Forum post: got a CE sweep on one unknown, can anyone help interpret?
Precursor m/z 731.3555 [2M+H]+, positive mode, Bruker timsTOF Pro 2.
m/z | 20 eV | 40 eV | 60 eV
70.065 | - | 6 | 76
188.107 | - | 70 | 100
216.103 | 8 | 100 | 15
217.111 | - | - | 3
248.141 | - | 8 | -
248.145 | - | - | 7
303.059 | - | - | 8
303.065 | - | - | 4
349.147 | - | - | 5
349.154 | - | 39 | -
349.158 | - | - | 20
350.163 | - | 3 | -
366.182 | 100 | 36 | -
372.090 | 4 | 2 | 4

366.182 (C21H24N3O3+) dominates at low energy and 188.107 (C12H14NO+) at high energy.
Fragment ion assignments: 366.182 C21H24N3O3+, 349.154 C21H21N2O3+, 216.103 C13H14NO2+, 188.107 C12H14NO+, 70.065 C4H8N+
What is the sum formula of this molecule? C21H23N3O3
Canonical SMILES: NC(=O)c1ccc(CNC(=O)C2CCCN2C(=O)Cc2ccccc2)cc1
